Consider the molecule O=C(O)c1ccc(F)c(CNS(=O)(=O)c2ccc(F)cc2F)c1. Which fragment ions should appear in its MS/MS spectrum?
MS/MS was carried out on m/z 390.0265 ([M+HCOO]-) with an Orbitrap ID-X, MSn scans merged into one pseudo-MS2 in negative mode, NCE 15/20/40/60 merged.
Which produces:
-----
> 63.962 2,
> 64.970 12,
> 77.965 4,
> 95.030 3,
> 158.992 10,
> 171.987 22,
> 176.050 4,
> 186.003 2,
> 191.993 32,
> 196.057 13,
> 280.025 7,
> 298.035 3,
> 300.031 4,
> 344.021 100
-----
